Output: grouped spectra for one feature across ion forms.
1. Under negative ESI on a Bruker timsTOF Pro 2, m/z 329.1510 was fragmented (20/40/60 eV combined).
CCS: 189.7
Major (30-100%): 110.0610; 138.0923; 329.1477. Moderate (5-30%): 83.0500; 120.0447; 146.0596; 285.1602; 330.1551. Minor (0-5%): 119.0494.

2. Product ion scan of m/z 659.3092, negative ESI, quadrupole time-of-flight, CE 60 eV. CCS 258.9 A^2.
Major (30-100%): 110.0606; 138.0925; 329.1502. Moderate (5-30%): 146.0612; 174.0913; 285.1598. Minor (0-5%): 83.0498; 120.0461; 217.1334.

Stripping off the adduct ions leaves 330.1583 from 329.1510 as [M-H]-; 330.1582 from 659.3092 as [2M-H]-.
FORMULA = C18H22N2O4
FRAGMENTS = from the [M-H]- precursor, 285.1602 C17H21N2O2-, 138.0923 C8H12NO-, 120.0447 C7H6NO-, 110.0610 C6H8NO-, 83.0500 C5H7O-
SMILES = CC1(C)CN(C(=O)C2CC2)CCN1C(=O)c1cccc(C(=O)O)c1
